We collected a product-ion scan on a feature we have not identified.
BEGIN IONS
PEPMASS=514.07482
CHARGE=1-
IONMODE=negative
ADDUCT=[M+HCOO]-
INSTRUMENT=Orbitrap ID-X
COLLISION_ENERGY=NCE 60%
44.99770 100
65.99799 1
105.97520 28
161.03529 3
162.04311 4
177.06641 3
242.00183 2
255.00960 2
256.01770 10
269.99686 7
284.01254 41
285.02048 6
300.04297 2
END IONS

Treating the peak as [M+HCOO]- leaves a neutral of 514.07482 - 44.9982 = 469.0766 Da.
Candidates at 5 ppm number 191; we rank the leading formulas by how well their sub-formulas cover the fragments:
C22H19N3O5S2 0.0 ppm, 100%
C18H15F4N7S2 -0.1 ppm, 100%
C14H15N9O8S +0.4 ppm, 100%
No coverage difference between C22H19N3O5S2 and C18H15F4N7S2 was observed; formula = C22H19N3O5S2 (0.0 ppm, RDBE 15).
Fragment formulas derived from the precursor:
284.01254 C13H6N3O3S-, loss of C10H14O4S
256.01770 C12H6N3O2S-, loss of C11H14O5S
162.04311 C8H6N2O2-, loss of C15H14NO5S2
105.97520 C5NS-, loss of C18H20N2O7S
Assigned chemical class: Organoheterocyclic compounds > Benzimidazoles
The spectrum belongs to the C22H19N3O5S2 compound c1c(-n2cnc3cc(OC)c(OC)cc32)sc(C#N)c1OCc1ccccc1S(C)(=O)=O.
